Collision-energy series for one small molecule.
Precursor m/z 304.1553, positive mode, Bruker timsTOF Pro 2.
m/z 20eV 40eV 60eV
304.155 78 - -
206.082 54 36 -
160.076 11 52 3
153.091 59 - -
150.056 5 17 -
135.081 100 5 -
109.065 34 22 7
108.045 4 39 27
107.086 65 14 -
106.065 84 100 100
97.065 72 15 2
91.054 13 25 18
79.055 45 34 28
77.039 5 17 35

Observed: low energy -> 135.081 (C9H11O+) base peak; high energy -> 106.065 (C7H8N+) base peak.
Adduct: [M+H]+
Fragments: 206.082 C11H12NO3+; 160.076 C10H10NO+; 153.091 C9H13O2+; 150.056 C8H8NO2+; 135.081 C9H11O+; 109.065 C7H9O+; 108.045 C6H6NO+; 107.086 C8H11+
Formula: C17H21NO4
Smiles: O=C(O)Cc1ccc(NC(=O)C2CC2C2CCOCC2)cc1
Name: rac-2-{4-[(1R,2S)-2-(oxan-4-yl)cyclopropaneamido]phenyl}acetic acid
